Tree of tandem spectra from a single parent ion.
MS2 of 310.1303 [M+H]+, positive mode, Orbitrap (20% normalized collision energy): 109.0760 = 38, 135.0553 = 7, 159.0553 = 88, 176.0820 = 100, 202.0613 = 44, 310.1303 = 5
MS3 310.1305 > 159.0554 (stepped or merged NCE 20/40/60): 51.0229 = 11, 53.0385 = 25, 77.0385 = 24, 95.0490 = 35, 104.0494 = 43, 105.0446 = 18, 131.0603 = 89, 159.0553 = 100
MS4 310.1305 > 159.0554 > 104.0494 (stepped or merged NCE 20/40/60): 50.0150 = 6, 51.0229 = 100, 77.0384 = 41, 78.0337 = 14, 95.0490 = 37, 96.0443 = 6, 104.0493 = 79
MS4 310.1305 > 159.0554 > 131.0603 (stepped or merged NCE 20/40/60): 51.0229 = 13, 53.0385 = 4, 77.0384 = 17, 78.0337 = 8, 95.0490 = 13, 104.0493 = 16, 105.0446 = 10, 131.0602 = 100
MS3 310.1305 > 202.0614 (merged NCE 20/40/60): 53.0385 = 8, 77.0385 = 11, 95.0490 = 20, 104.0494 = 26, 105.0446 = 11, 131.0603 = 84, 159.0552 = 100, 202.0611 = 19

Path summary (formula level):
C16H16N5O2+ -(C7H9N3O)-> C9H7N2O+ -(C2HNO)-> C7H6N+
C16H16N5O2+ -(C7H9N3O)-> C9H7N2O+ -(CO)-> C8H7N2+
C16H16N5O2+ -(C6H8N2)-> C10H8N3O2+
Candidate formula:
C16H15N5O2
Structure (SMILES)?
c1(-c2nccnc2CNC(=O)NCc2cccnc2)ccco1
